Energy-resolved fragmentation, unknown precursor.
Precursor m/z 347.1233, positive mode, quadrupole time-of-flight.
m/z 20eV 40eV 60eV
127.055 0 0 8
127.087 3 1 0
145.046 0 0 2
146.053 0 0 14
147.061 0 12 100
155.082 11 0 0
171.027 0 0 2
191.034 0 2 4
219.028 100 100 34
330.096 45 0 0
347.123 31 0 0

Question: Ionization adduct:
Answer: [M+H]+
Question: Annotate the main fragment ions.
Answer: 330.096 C18H17FNO2S+, 219.028 C12H8FOS+, 155.082 C7H11N2O2+
Question: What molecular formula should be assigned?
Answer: C18H19FN2O2S
Question: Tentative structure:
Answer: Cc1cc(C(=O)N2CCCC(C(N)=O)C2)sc1-c1ccc(F)cc1
